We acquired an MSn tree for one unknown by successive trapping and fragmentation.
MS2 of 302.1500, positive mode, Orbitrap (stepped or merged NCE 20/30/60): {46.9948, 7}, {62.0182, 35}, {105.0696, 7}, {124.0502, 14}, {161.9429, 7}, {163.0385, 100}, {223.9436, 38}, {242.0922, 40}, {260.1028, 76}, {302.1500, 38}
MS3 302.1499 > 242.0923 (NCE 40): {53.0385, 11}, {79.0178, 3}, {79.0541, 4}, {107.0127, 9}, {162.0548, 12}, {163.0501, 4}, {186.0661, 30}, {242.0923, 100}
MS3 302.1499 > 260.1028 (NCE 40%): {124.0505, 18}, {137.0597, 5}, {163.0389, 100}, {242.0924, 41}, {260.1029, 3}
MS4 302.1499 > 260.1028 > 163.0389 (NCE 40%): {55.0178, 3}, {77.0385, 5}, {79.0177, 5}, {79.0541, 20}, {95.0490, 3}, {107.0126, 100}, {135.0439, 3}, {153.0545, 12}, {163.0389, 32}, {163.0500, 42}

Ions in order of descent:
C16H20N3O3+ -(C3H8O)-> C13H12N3O2+
C16H20N3O3+ -(C3H6)-> C13H14N3O3+ -(C4H7N3)-> C9H7O3+
Q: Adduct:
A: [M+H]+
Q: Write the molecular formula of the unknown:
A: C16H19N3O3
Q: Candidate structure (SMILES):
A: Cc1cc(NC(=O)c2ccc3c(c2)OCCO3)n(C(C)C)n1
